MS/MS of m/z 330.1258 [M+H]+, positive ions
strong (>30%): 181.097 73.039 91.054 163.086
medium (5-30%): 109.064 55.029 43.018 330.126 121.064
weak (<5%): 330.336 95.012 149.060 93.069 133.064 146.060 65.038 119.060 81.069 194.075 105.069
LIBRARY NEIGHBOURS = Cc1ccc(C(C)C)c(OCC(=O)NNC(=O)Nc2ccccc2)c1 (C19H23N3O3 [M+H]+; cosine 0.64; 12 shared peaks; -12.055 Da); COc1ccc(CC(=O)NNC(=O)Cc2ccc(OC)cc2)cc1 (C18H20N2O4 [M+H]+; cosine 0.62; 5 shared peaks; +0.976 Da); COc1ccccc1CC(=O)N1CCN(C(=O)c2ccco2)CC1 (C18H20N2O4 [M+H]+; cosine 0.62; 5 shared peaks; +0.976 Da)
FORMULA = C17H19N3O2S
SMILES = Cc1cccc(OCC(=O)NNC(=S)NCc2ccccc2)c1
NAME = 2-{[(3-methylphenyl)oxy]acetyl}-N-(phenylmethyl)hydrazinecarbothioamide
INSTRUMENT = Orbitrap ID-X
COLLISION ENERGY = merged NCE 15/20/60
